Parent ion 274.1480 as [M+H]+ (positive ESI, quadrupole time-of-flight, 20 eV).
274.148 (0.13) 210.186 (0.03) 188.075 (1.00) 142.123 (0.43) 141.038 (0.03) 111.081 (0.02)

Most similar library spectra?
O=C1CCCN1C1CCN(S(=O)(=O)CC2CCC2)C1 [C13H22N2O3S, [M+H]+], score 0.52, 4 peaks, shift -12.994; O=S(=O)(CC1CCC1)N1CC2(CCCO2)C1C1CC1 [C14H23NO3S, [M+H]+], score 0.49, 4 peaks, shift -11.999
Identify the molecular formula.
C13H23NO3S
How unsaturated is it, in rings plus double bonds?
3
Which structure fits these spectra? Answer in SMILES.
C1(C)(C)CN(S(=O)(=O)CC2CCC2)C2COCC21
